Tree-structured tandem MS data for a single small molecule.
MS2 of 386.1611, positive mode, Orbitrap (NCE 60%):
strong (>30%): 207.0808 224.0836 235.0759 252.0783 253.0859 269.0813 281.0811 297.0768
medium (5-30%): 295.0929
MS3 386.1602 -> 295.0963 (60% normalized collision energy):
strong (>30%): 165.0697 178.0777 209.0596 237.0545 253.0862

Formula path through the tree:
C21H24NO6+ -(C3H9NO2)-> C18H15O4+
Q: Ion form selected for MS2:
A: [M+H]+
Q: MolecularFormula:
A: C21H23NO6
Q: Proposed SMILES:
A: COc1c(O)cc2c(c1OC)-c1ccc(OC)c(=O)cc1C(NC(C)=O)CC2
Q: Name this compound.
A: 3-Desmethylcolchicine
Q: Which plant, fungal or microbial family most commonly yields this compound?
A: Colchicaceae
